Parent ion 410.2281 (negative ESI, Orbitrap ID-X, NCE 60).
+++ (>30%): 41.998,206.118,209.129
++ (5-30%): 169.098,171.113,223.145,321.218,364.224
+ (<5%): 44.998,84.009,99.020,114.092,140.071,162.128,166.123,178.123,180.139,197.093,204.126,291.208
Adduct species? [M+HCOO]-
Which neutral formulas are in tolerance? C20H32FN3S (-0.5 ppm), C14H32ClN7O2 (-1.9 ppm), C19H31N3O4 (-4.3 ppm); 12 CHNOPSFCl formulas within 5 ppm
What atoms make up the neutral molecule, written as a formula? C19H31N3O4
Label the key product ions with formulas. 209.129 C11H17N2O2-, 206.118 C12H16NO2-, 41.998 CNO-
Characteristic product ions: 41.998 = cyanate
Molecular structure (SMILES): CC1CC(C)(C)CC2(C1)NC(=O)N(CC(=O)NC(C)(CO)C1CC1)C2=O
